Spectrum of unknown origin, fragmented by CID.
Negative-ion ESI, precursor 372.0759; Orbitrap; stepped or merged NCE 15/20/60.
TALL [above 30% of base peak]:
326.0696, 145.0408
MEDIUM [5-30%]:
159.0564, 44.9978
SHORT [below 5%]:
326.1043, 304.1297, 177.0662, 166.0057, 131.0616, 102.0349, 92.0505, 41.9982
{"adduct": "[M+HCOO]-", "diagnostic_ions": "41.9982 = cyanate", "formula": "C17H14ClN3O2", "groups": "amide, benzene ring, pyrimidine, aryl chloride", "smiles": "C(C(=O)NCc1ccc(Cl)cc1)n1cnc2ccccc2c1=O"}
